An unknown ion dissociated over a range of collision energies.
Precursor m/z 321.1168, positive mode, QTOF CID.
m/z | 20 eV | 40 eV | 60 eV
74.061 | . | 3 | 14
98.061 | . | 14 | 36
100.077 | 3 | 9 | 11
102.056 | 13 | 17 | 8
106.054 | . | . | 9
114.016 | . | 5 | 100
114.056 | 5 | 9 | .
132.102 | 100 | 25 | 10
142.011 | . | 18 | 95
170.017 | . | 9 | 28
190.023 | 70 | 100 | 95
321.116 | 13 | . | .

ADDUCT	[M+H]+
FRAGMENTS	190.023 C6H3F3N3O+, 132.102 C6H14NO2+, 102.056 C4H8NO2+, 100.077 C5H10NO+, 98.061 C5H8NO+, 74.061 C3H8NO+
FORMULA	C12H15F3N4O3
SMILES	FC(F)(F)c1ccc(NC(=O)N2CCOC(COC)C2)nn1
